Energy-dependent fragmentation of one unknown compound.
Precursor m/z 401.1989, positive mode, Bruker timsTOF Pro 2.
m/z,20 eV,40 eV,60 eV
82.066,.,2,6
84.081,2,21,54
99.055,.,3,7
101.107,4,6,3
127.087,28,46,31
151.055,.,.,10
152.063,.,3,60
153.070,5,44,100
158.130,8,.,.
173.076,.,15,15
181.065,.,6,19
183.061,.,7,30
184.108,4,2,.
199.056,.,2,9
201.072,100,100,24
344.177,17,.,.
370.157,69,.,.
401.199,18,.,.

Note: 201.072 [C13H10FO+] is the top peak at low CE, replaced by 153.070 [C12H9+] once the energy is high.
{"adduct": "[M+H]+", "formula": "C21H25FN4O3", "smiles": "CNC(=O)NC1CCN(C(=O)NCc2ccccc2Oc2cccc(F)c2)CC1"}
